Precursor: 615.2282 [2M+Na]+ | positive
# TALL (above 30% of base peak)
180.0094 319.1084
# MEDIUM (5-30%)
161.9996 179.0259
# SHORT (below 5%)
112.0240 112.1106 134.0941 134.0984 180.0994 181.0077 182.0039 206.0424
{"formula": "C14H20N2O3S", "smiles": "c1nc(CCC(=O)NC2(C(=O)O)CCC(C)CC2)cs1", "name": "4-methyl-1-[3-(1,3-thiazol-4-yl)propanamido]cyclohexane-1-carboxylic acid", "instrument": "Bruker timsTOF Pro 2", "collision_energy": "60 eV", "ccs": "239.2"}
